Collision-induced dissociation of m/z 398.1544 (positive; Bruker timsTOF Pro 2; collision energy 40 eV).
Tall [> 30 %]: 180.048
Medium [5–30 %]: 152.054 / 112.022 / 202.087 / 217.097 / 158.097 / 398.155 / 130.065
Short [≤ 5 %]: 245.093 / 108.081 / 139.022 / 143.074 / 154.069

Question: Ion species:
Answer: [M+H]+
Question: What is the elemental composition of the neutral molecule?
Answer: C21H23N3O3S
Question: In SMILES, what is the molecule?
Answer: Cc1nc(CC2CC2)sc1C(=O)N1CCc2c(cccc2N2CCOC2=O)C1
